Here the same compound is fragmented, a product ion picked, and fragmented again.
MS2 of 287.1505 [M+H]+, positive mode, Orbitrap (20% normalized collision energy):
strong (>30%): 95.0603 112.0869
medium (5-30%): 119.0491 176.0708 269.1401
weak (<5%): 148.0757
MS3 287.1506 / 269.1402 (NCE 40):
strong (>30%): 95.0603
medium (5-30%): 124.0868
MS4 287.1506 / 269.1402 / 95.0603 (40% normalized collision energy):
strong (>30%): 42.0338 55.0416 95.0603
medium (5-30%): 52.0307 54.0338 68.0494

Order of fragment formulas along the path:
C15H19N4O2+, minus H2O gives C15H17N4O+, minus C10H10N2O gives C5H7N2+
1. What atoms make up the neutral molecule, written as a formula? C15H18N4O2
2. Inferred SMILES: Cc1ccc(C(=O)NCC(=O)NCc2ccn(C)n2)cc1
